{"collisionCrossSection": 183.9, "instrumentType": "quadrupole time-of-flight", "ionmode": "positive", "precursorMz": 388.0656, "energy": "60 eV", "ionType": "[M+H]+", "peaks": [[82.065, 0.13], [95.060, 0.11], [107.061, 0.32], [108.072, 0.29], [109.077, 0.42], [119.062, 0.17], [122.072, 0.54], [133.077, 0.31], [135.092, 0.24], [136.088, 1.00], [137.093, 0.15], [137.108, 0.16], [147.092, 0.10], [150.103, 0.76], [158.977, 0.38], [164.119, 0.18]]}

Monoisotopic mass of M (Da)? 387.0575
Write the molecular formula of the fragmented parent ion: C16H20Cl2N3O2S+
Which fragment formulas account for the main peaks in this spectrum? 164.119 C9H14N3+, 158.977 C7H5Cl2+, 150.103 C8H12N3+, 135.092 C8H11N2+, 133.077 C8H9N2+, 122.072 C6H8N3+, 109.077 C6H9N2+, 107.061 C6H7N2+
Which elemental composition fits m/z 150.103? C8H12N3+
The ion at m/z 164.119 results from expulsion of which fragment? C7H6Cl2O2S
What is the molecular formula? C16H19Cl2N3O2S
Rings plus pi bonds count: 8
Functional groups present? sulfonamide, benzene ring, pyrazole, aryl chloride
SMILES: CN(C1CCCc2c1cnn2C)S(=O)(=O)Cc1ccc(Cl)cc1Cl
